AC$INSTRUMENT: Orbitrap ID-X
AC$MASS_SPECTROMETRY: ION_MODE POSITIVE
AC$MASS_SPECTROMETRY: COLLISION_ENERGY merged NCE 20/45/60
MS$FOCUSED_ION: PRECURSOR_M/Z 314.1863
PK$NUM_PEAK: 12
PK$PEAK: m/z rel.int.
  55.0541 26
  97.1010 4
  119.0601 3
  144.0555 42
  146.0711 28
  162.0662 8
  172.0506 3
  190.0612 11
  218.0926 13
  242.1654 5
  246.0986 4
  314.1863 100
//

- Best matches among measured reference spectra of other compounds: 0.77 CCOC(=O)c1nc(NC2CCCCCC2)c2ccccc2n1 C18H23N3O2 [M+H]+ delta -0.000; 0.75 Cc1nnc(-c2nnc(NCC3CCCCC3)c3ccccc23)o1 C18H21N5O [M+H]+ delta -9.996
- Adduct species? [M+H]+
- What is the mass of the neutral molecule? 313.1790
- MolecularFormula: C18H23N3O2
- Determine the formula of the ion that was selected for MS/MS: C18H24N3O2+
- If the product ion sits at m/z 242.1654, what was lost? C3H4O2
- Structure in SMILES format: c1(C(=O)OCC)nc2ccccc2nc1NC1CCC(C)CC1
